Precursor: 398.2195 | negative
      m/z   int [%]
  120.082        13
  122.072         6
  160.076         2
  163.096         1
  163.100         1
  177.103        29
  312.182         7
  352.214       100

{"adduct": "[M+HCOO]-", "candidate_formulas": "C20H35NS2 (+0.6 ppm), C20H27N5O (-0.7 ppm), C12H31N7O3S (+1.1 ppm), C19H31NO5 (+3.0 ppm), C20H32FNOS (+6.9 ppm); 21 CHNOPSFCl formulas within 10 ppm", "formula": "C20H27N5O", "fragments": "352.214 C20H26N5O-, 177.103 C10H13N2O-, 120.082 C8H10N-", "smiles": "Cc1cc(C)cc(NC(=O)CN2CCCC(c3nncn3C3CC3)C2)c1", "instrument": "Bruker timsTOF Pro 2", "collision_energy": "stepped 20/40/60 eV", "ccs": "202.2"}
